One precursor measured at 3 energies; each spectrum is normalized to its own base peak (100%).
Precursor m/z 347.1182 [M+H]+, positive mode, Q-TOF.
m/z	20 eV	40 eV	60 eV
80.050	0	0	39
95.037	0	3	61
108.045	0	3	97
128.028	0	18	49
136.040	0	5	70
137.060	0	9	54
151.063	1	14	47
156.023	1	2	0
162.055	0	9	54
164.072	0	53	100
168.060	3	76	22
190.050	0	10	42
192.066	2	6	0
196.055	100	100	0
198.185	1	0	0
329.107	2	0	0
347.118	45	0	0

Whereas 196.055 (C8H10N3OS+) is the most intense fragment under gentle conditions, 164.072 (C9H10NO2+) prevails under harsh ones.
Best-fit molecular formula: C16H18N4O3S. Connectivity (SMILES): C=CCn1c(C)nnc1SCC(=O)Nc1ccc2c(c1)OCCO2.
